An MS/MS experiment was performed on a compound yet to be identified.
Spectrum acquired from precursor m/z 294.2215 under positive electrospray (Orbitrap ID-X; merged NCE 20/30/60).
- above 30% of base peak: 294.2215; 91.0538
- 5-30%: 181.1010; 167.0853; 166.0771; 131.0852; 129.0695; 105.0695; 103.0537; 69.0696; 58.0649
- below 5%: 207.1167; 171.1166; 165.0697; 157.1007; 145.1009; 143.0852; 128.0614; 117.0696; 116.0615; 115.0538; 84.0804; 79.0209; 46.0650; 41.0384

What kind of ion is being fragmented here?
[M+H-H2O]+
What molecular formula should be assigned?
C21H29NO
Proposed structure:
CN(C)CCCC(C)(O)C(Cc1ccccc1)c1ccccc1
